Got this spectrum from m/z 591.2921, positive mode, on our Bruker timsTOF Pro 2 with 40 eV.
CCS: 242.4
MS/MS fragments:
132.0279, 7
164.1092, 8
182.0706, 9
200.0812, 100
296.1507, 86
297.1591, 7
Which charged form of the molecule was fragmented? [2M+H]+
What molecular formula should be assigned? C16H17N5O
For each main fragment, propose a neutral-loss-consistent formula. 296.1507 C16H18N5O+, 200.0812 C11H10N3O+, 182.0706 C11H8N3+
What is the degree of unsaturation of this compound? 11
Structure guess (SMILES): Cc1n[nH]c(C)c1C1CCCN1C(=O)c1ccc(C#N)cn1
